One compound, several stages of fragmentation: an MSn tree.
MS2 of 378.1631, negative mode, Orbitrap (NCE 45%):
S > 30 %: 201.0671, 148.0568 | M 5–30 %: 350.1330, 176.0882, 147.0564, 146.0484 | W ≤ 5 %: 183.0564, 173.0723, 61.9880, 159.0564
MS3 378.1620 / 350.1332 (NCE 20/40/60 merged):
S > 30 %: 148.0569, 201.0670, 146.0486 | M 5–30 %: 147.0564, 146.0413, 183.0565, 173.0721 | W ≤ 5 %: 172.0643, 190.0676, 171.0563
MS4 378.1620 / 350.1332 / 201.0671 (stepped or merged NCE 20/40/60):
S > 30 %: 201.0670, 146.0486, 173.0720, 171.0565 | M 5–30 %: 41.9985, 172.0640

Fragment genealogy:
C22H21FN3O2-, minus C2H4 gives C20H17FN3O2-, minus C9H8FN gives C11H9N2O2-
Adduct	[M-H]-
Formula	C22H22FN3O2
Smiles	O=C(CCCc1ccc2[nH]c(=O)[nH]c2c1)N1CC2(CCC2)c2c(F)cccc21
